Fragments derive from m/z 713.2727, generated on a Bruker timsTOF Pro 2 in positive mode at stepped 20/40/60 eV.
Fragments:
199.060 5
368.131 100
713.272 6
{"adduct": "[2M+Na]+", "neutral_mass": "345.1413", "formula": "C14H18F3N5O2"}
